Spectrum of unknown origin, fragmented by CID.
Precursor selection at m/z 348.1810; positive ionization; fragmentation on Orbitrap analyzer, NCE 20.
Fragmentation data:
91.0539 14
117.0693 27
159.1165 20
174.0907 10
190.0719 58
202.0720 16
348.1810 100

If [M+H]+ is correct, the neutral compound is 348.1810 - 1.0073 = 347.1737 Da.
For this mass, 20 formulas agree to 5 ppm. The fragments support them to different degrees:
C10H27F2N7S2 -0.1 ppm, 54%
C20H29NS2 -1.2 ppm, 82%
C20H21N5O -2.6 ppm, 100%
C12H23ClFN9 -3.4 ppm, 93%
C17H30FNOS2 -4.5 ppm, 50%
Most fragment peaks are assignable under C20H21N5O, so it is kept (-2.6 ppm, RDBE 13).
Main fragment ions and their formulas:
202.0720 C9H8N5O+, loss of C11H14
190.0719 C8H8N5O+, loss of C12H14
159.1165 C12H15+, loss of C8H7N5O
117.0693 C9H9+, loss of C11H13N5O
91.0539 C7H7+, loss of C13H15N5O; benzyl/tropylium
So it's CC1CCC(c2ccccc2)N(C(=O)c2cccc(-n3cncn3)n2)C1, which fits C20H21N5O.
